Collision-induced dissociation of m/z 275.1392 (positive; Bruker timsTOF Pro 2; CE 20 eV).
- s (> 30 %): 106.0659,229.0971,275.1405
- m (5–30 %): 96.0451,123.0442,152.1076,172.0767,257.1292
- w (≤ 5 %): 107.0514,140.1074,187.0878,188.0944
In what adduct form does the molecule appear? [M+H]+. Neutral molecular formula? C15H18N2O3. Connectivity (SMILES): c1cc(COCC)ccc1NC(=O)Cc1cc(C)on1.
